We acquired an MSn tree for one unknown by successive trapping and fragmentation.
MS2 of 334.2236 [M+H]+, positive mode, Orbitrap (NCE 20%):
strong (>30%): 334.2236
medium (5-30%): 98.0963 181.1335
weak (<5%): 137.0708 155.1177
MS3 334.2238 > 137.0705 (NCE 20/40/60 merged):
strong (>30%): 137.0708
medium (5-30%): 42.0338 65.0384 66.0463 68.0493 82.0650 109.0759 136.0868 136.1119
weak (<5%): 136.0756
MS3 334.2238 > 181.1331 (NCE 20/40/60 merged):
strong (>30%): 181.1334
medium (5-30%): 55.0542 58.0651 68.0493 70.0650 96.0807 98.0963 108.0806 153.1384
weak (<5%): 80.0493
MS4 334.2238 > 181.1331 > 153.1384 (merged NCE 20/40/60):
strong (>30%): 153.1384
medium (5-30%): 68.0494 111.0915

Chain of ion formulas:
C17H28N5O2+ -(C10H19N3O)-> C7H9N2O+
C17H28N5O2+ -(C7H11N3O)-> C10H17N2O+ -(CO)-> C9H17N2+
Neutral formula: C17H27N5O2
Give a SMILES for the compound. CCN1CCCC(N2CC(NC(=O)Cc3cc(C)nn3C)C2)C1=O
